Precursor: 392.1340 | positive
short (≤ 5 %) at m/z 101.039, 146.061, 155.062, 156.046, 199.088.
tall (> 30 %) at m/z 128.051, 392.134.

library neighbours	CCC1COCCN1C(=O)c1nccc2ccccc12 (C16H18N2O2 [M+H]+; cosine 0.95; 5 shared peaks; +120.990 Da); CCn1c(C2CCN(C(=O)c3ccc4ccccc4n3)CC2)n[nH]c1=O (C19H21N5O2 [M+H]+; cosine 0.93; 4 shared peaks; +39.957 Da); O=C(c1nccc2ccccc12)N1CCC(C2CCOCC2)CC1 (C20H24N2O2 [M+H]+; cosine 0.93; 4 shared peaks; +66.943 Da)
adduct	[M+H]+
candidate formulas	C13H27Cl2N3O6 (-2.5 ppm), C18H16F3N5O2 (+2.8 ppm), C17H18FN5O5 (-6.3 ppm); 127 CHNOPSFCl formulas within 10 ppm
formula	C18H16F3N5O2
smiles	N1(C(=O)c2nccc3ccccc23)CCOCC1c1ncn(CC(F)(F)F)n1
instrument	Bruker timsTOF Pro 2
collision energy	20/40/60 eV combined
ccs	185.4
